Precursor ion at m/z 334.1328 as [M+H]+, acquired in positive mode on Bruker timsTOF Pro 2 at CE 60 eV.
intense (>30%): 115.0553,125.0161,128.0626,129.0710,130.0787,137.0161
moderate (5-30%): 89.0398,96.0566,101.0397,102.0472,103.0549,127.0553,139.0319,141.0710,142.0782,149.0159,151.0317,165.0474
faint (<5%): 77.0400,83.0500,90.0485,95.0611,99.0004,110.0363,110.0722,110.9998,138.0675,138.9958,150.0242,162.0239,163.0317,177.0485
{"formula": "C17H20ClN3O2", "smiles": "CCn1cc(NC(=O)C2(c3cccc(Cl)c3)CCOCC2)cn1", "name": "4-(3-chlorophenyl)-N-(1-ethyl-1H-pyrazol-4-yl)oxane-4-carboxamide"}
